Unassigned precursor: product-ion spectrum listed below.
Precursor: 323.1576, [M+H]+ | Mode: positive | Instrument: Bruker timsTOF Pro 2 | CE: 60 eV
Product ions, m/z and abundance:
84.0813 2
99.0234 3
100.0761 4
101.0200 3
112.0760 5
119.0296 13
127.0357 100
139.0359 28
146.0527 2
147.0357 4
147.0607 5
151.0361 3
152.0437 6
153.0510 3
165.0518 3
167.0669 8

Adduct [M+H]+ -> M = 323.1576 - 1.0073 = 322.1503 Da
37 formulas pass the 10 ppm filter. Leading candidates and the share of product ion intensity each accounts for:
C17H20F2N2O2 +3.2 ppm, 100%
C10H17F3N8O +8.0 ppm, 87%
C22H20F2 -9.3 ppm, 92%
No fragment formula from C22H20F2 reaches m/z 112.0760, yet C17H20F2N2O2 explains it as C6H10NO+.
Most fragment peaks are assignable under C17H20F2N2O2, so it is kept (+3.2 ppm, RDBE 8).
Diagnostic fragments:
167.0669 C10H9F2+, loss of C7H12N2O2
152.0437 C9H6F2+, loss of C8H15N2O2
147.0607 C10H8F+, loss of C7H13FN2O2
139.0359 C8H5F2+, loss of C9H16N2O2
127.0357 C7H5F2+, loss of C10H16N2O2
119.0296 C8H4F+, loss of C9H17FN2O2
112.0760 C6H10NO+, loss of C11H11F2NO
Bond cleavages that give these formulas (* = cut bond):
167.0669 *C1(c2ccc(F)cc2F)CCC1
112.0760 *CC1CCCNC1=O
Formula C17H20F2N2O2 - structure C1(CNC(=O)C2(c3ccc(F)cc3F)CCC2)CCCNC1=O.
